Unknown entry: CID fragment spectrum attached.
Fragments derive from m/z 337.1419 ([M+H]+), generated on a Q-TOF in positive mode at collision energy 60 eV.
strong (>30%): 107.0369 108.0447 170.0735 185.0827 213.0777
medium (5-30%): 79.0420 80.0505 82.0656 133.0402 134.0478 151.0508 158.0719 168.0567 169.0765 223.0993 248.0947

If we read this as [M+H]+, the neutral should be 337.1419 - 1.0073 = 336.1346 Da.
Of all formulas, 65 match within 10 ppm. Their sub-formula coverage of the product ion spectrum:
C14H17FN6O3 0.0 ppm, 98%
C15H21N4O3P -1.5 ppm, 98%
C17H16N6O2 +3.4 ppm, 100%
Same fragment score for C17H16N6O2 and C14H17FN6O3; reported formula C17H16N6O2 (error +3.4 ppm, RDBE 13).
Interpreting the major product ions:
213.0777 C11H9N4O+, loss of C6H8N2O
185.0827 C10H9N4+, loss of C7H8N2O2
170.0735 C10H8N3+, loss of C7H9N3O2
151.0508 C7H7N2O2+, loss of C10H10N4
108.0447 C6H6NO+, loss of C11H11N5O
Compound: 1-methyl-N2-{4-[(pyrimidin-2-yl)amino]phenyl}-1H-pyrrole-2,4-dicarboxamide. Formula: C17H16N6O2. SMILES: Cn1cc(C(N)=O)cc1C(=O)Nc1ccc(Nc2ncccn2)cc1.
